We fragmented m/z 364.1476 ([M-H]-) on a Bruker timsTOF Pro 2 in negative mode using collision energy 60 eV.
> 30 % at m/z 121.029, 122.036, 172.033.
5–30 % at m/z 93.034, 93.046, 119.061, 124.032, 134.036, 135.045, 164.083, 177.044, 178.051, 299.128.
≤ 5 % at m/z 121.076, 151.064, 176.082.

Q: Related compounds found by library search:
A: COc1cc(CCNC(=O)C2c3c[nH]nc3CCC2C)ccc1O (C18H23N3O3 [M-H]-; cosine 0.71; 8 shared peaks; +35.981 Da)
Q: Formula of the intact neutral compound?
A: C18H21F2N3O3
Q: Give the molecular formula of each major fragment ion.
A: 134.036 C6H4N3O-; 122.036 C5H4N3O-; 121.029 C7H5O2-
Q: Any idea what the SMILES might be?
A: COc1ccc(CCNC(=O)C2CCCc3[nH]ncc32)cc1OC(F)F
